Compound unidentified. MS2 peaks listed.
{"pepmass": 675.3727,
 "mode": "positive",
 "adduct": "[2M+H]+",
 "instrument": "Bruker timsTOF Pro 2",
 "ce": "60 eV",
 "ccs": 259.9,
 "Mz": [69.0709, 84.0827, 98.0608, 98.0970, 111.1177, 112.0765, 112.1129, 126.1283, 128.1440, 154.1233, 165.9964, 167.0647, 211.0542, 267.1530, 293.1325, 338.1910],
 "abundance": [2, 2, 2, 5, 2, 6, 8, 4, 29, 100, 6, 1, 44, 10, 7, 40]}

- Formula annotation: C17H27N3O2S
- Canonical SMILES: CCNC(=O)c1cc(NC(=O)N2CCC(C(C)C)CC2)c(C)s1
